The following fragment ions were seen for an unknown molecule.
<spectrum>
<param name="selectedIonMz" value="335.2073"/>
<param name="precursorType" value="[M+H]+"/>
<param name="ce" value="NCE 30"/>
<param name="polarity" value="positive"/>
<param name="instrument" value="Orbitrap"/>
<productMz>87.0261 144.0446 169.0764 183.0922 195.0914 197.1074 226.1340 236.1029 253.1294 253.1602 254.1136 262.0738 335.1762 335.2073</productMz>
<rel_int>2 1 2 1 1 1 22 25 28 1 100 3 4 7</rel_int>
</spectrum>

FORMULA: C17H26N4O3
SMILES: Cc1cc(C(=O)N2CCOCC2)nn1CC(=O)NC1CCCCC1
